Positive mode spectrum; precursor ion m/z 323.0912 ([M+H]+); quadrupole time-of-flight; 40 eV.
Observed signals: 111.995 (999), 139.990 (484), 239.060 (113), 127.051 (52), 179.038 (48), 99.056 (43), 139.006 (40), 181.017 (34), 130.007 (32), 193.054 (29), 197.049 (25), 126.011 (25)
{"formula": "C14H15ClN4O3", "groups": "amide, pyridine, morpholine, aryl chloride", "smiles": "Cc1nnc(C2CN(C(=O)c3ccc(Cl)cn3)CC(C)O2)o1"}
